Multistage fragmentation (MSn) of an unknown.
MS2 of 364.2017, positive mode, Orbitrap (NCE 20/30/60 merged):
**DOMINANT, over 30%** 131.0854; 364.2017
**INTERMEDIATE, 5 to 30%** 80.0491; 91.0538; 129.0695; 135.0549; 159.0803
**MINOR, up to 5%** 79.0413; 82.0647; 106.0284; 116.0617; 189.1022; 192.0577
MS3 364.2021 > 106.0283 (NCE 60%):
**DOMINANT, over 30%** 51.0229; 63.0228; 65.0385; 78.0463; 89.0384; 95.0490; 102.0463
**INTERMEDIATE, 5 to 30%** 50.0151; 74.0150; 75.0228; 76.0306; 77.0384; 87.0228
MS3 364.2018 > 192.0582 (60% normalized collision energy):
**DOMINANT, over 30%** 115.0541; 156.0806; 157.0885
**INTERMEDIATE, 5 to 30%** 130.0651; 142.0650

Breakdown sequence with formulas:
C22H26N3O2+ -(C16H22N2O)-> C6H4NO+
Q: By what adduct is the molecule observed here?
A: [M+H]+
Q: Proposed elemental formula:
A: C22H25N3O2
Q: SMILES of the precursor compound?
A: Cc1ccccc1C1(C(=O)NC2CCN(C(=O)c3ccncc3)CC2)CC1
